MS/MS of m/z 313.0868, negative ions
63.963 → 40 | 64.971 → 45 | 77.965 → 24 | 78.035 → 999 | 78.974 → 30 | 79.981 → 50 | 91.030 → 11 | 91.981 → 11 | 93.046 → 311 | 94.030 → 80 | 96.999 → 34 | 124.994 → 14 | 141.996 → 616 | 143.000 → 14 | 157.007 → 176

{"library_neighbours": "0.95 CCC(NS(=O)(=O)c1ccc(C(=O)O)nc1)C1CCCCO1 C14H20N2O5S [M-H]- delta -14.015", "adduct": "[M-H]-", "neutral_mass": "314.0936", "formula": "C13H18N2O5S", "precursor_ion": "C13H17N2O5S-", "fragments": "157.007 C5H5N2O2S-; 141.996 C5H4NO2S-; 94.030 C5H4NO-; 79.981 H2NO2S-; 78.035 C5H4N-", "smiles": "CC1(C)OCCC1CNS(=O)(=O)c1ccc(C(=O)O)nc1", "instrument": "Bruker timsTOF Pro 2", "collision_energy": "60 eV", "ccs": "171.4"}
